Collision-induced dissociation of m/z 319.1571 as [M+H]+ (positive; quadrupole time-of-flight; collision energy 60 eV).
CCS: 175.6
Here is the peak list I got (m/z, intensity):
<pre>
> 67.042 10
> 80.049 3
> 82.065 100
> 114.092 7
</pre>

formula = C16H19FN4O2
smiles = C(=O)(Nc1cnn(-c2ccccc2F)c1)C1CC(OC)CN1C
